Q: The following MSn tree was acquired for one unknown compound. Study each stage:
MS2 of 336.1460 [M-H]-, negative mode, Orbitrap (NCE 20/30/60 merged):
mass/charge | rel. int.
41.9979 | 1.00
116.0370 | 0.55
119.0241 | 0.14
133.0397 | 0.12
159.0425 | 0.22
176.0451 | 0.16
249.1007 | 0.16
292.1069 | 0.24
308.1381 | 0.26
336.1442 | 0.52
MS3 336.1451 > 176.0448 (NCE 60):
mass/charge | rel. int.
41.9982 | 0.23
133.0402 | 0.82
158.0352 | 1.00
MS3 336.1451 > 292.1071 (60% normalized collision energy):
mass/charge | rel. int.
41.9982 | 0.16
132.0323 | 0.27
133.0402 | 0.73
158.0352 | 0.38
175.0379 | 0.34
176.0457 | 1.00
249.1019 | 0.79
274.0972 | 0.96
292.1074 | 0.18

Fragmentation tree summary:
C18H18N5O2- -(CH4N2)-> C17H14N3O2-
1. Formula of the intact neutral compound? C18H19N5O2
2. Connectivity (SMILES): CC(C)(C)c1ccc(Oc2nnnn2-c2ccc(C(N)=O)cc2)cc1
